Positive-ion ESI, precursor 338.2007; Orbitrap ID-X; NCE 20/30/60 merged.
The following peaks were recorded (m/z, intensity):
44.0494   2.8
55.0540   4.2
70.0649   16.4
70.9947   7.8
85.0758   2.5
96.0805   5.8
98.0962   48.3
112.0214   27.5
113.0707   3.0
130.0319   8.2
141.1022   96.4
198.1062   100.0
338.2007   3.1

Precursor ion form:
[M+H]+
Theoretical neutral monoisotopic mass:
337.1936
Which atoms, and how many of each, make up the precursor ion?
C16H28N5OS+
Fragment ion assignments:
198.1062 C9H16N3S+; 141.1022 C7H13N2O+; 112.0214 C5H6NS+; 98.0962 C6H12N+; 70.0649 C4H8N+
Peak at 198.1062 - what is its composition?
C9H16N3S+
What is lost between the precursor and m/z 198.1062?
C7H12N2O
Formula:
C16H27N5OS
Anyone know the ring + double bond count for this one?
6
Which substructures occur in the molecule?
tertiary amine; urea; piperidine; piperazine; thiazole
Translate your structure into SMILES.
Cc1nc(CN2CCN(C(=O)NC3CCN(C)CC3)CC2)cs1
